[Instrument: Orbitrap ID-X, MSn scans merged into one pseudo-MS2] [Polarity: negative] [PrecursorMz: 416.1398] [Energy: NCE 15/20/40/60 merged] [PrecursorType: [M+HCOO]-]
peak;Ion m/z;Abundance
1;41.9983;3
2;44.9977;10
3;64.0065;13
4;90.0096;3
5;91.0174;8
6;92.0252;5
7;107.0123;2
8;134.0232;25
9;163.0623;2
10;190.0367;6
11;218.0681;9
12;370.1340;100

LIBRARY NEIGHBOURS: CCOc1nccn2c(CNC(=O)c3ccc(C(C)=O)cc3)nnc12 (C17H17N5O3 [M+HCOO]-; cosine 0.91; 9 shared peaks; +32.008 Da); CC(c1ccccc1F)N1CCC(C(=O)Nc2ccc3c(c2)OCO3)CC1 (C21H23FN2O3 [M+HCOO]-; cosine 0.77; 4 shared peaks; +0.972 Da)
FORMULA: C18H21N5O2S
DIAGNOSTIC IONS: 41.9983 = cyanate
SMILES: CCOc1nccn2c(CNC(=O)C3(c4cccs4)CCCC3)nnc12
